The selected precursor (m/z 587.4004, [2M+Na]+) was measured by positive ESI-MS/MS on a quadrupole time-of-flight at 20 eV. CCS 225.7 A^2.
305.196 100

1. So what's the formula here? C14H26N4O2
